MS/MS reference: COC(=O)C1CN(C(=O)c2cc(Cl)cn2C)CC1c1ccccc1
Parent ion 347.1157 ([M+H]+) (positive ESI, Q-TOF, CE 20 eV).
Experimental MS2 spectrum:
347.1158|17, 232.0972|10, 200.0714|15, 142.0062|100
Collision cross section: 181.2
